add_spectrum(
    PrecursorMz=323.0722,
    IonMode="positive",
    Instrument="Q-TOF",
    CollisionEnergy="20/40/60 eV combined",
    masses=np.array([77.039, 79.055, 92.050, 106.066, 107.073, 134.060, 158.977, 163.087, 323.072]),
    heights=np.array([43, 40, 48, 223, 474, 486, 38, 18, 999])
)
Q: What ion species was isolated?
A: [M+H]+
Q: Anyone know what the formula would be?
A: C16H16Cl2N2O
Q: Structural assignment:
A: Cc1ccc(CC(=O)N(C)Cc2ccc(Cl)c(Cl)c2)cn1
